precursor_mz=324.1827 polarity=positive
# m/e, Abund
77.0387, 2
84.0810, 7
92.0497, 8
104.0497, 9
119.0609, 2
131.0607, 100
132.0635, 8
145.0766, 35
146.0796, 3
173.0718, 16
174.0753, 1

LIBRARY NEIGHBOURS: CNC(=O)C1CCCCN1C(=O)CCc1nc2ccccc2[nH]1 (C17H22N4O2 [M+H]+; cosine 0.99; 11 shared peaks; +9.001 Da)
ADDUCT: [M+H]+
CANDIDATE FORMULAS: C10H23ClFN9 (+1.6 ppm), C18H21N5O (+2.5 ppm), C13H27FN3O3P (-6.1 ppm); 22 CHNOPSFCl formulas within 10 ppm
FORMULA: C18H21N5O
FRAGMENTS: 173.0718 C10H9N2O+; 145.0766 C9H9N2+; 131.0607 C8H7N2+; 104.0497 C7H6N+; 92.0497 C6H6N+; 84.0810 C5H10N+
GROUPS: amide, benzene ring, piperidine, imidazole, pyrazole
NAME: 3-(1H-1,3-benzodiazol-2-yl)-1-[3-(1H-pyrazol-1-yl)piperidin-1-yl]propan-1-one
SMILES: O=C(CCc1nc2ccccc2[nH]1)N1CCCC(n2cccn2)C1
INSTRUMENT: Bruker timsTOF Pro 2
COLLISION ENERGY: 60 eV
CCS: 174.9
